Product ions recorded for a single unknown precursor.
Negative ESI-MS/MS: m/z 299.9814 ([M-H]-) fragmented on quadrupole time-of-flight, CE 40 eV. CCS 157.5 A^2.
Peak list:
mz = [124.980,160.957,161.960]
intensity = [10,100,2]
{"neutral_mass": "300.9884", "fragments": "160.957 C6H3Cl2O-, 124.980 C6H2ClO-", "formula": "C10H8Cl2F3NO2", "smiles": "O=C(COc1cc(Cl)ccc1Cl)NCC(F)(F)F", "name": "2-(2,5-dichlorophenoxy)-N-(2,2,2-trifluoroethyl)acetamide"}
